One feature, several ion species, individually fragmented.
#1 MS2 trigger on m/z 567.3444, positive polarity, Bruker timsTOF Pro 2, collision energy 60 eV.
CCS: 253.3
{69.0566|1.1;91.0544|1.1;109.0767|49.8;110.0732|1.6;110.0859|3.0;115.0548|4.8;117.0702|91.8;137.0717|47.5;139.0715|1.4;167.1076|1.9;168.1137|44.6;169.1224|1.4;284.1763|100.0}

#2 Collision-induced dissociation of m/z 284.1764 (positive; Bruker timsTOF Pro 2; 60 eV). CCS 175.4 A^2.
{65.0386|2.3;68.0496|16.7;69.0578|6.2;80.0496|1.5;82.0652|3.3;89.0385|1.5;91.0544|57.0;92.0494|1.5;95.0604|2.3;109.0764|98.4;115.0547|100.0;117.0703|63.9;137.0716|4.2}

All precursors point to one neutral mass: 283.1686 from 567.3444 as [2M+H]+; 283.1691 from 284.1764 as [M+H]+.
Question: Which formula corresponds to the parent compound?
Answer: C17H21N3O
Question: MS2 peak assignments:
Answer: from the [2M+H]+ precursor, 284.1763 C17H22N3O+, 168.1137 C8H14N3O+, 137.0717 C7H9N2O+, 117.0702 C9H9+, 109.0767 C6H9N2+
Question: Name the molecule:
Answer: N-(2,3-dihydro-1H-inden-1-yl)-2-(3,5-dimethyl-1H-pyrazol-4-yl)-N-methylacetamide
Question: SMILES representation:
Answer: Cc1n[nH]c(C)c1CC(=O)N(C)C1CCc2ccccc21
